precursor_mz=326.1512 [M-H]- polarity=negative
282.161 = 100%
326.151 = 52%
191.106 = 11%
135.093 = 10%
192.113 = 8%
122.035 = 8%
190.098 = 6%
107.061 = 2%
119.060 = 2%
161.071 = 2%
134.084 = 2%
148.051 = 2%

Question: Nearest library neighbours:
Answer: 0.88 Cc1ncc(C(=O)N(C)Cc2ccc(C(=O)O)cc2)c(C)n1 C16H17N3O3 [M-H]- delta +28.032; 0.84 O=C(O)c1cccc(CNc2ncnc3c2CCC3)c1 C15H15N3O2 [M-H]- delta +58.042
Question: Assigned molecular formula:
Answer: C18H21N3O3
Question: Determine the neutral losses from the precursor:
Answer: CO2 (carbon dioxide) to 282.161
Question: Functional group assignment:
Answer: carboxylic acid, amide, benzene ring, pyrimidine
Question: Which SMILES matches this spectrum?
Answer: Cc1ncc(C(=O)N(C)Cc2ccc(C(=O)O)cc2)c(C(C)C)n1
Question: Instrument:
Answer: Bruker timsTOF Pro 2
Question: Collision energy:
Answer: stepped 20/40/60 eV
Question: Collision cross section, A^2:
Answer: 203.5
